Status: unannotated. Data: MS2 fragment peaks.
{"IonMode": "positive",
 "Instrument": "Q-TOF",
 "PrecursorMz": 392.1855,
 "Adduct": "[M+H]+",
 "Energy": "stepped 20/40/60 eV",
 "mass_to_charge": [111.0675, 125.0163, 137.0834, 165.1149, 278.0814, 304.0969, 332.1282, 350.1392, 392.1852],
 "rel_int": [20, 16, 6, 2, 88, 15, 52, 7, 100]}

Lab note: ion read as [M+H]+, so M = 392.1855 - 1.0073 = 391.1782 Da.
Elemental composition C19H26ClN5O2 (+1.8 ppm, RDBE 9), picked from 90 formulas within 10 ppm.
So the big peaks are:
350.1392 C16H21ClN5O2+, loss of propene (C3H6)
332.1282 C16H19ClN5O+, loss of C3H8O
304.0969 C14H15ClN5O+, loss of C5H12O
278.0814 C12H13ClN5O+, loss of C7H14O
125.0163 C7H6Cl+, loss of C12H21N5O2; chlorobenzyl
111.0675 C4H7N4+, loss of C15H20ClNO2
Give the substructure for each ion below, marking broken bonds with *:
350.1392 *OC1CCN(c2nnc(C(=O)NCc3ccc(Cl)cc3)n2C)CC1
332.1282 *C1CCN(c2nnc(C(=O)NCc3ccc(Cl)cc3)n2C)CC1
125.0163 *Cc1ccc(Cl)cc1
Best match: CC(C)OC1CCN(c2nnc(C(=O)NCc3ccc(Cl)cc3)n2C)CC1 [C19H26ClN5O2]
